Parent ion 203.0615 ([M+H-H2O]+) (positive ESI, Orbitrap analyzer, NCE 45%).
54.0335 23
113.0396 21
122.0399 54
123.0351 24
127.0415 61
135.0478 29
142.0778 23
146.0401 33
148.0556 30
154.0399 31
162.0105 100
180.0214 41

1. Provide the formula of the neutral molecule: C11H9FN2O2
2. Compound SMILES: Cc1cn(-c2ccc(F)cc2)nc1C(=O)O
3. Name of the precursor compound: 1-(4-fluorophenyl)-4-methyl-1H-pyrazole-3-carboxylic acid
